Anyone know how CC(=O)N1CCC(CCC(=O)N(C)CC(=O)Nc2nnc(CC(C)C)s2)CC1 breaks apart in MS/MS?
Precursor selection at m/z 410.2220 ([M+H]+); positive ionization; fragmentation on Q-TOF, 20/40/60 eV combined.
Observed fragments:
**TALL, over 30%** 253.1560 [C13H21N2O3+] 140.1080 [C8H14NO+] 410.2231 [C19H32N5O3S+]
**MEDIUM, 5 to 30%** 182.1187 [C10H16NO2+] 225.1607 [C12H21N2O2+] 122.0974 [C8H12N+] 183.1501 [C10H19N2O+]
**SHORT, up to 5%** 158.0759 [C6H12N3S+] 138.0923 [C8H12NO+]
CCS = 194.7
